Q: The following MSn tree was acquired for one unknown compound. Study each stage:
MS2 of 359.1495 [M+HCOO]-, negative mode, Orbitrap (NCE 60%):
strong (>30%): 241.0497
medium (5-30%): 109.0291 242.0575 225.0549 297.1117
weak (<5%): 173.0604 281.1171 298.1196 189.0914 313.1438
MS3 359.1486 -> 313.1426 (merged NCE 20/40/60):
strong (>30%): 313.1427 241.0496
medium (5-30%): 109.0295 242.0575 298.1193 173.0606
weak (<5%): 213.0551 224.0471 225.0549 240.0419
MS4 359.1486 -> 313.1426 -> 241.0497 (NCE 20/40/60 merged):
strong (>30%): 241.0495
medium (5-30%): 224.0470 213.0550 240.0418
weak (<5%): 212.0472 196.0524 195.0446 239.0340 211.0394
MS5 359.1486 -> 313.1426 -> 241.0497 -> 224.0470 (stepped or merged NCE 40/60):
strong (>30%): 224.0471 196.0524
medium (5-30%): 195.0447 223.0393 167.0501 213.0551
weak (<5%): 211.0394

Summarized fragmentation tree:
C20H23O6- -(CH2O2)-> C19H21O4- -(C5H12)-> C14H9O4- -(HO)-> C14H8O3-
FORMULA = C19H22O4
SMILES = O(C)c1cc2c(cc1O)C(c1ccc(O)c(O)c1)C(C)C(C)C2
NAME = (+)-(7'S,8S,8'S)-3',4,4'-trihydroxy-5-methoxy-2,7'-cyclolignan
